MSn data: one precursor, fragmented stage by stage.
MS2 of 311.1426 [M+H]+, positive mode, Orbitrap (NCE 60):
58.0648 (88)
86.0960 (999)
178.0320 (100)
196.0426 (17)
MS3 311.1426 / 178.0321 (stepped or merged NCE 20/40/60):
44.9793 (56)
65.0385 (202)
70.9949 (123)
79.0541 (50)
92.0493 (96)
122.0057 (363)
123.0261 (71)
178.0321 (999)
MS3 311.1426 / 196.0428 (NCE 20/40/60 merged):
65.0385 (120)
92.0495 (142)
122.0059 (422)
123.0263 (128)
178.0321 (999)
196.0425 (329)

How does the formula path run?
C15H23N2O3S+, minus C6H15NO2 gives C9H8NOS+
C15H23N2O3S+, minus C6H13NO gives C9H10NO2S+
MolecularFormula:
C15H22N2O3S
Canonical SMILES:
CCN(CC)CC(=O)Nc1sc2c(c1C(=O)OC)CCC2
Which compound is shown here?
methyl 2-{[(diethylamino)acetyl]amino}-5,6-dihydro-4H-cyclopenta[b]thiophene-3-carboxylate
